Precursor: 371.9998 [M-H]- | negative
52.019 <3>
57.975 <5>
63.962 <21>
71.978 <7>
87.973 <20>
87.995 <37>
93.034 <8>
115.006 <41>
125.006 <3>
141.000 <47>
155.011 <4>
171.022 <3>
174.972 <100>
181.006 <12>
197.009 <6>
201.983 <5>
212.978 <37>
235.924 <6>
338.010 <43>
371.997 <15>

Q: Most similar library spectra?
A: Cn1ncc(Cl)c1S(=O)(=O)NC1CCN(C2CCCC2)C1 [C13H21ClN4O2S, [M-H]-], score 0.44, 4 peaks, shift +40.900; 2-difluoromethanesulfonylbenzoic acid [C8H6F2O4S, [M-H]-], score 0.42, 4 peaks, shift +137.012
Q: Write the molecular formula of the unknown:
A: C12H12ClN5O3S2
Q: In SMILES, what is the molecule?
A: O=C(NC(=S)NNS(=O)(=O)c1ccccc1)c1c(Cl)cnn1C
Q: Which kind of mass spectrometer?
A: Orbitrap ID-X
Q: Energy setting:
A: NCE 15/20/60 merged
